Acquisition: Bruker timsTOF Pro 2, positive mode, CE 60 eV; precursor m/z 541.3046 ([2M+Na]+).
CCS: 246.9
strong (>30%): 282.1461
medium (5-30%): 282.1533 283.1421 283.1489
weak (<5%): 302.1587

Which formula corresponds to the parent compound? C16H21NO2
Parent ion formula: C32H42N2NaO4+
Equivalents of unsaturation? 7
